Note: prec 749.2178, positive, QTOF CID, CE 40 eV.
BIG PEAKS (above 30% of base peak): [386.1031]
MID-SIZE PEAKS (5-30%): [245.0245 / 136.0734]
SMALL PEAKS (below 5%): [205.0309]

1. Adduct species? [2M+Na]+
2. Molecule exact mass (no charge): 363.1140
3. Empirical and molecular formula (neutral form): C18H21NO5S
4. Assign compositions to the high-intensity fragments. 136.0734 C6H11NNaO+
5. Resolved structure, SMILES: COc1ccc2sc(C(=O)N(CC(=O)O)C3CCOCC3)c(C)c2c1
